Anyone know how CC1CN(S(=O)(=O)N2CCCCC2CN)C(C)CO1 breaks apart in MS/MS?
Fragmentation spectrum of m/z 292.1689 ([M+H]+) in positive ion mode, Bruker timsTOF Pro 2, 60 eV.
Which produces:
above 30% of base peak: [84.0809]
5-30%: [96.0808,98.0963,116.1063]
below 5%: [68.0492,70.0646,79.0534,80.0503,81.0570,96.0261]
CCS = 167.5
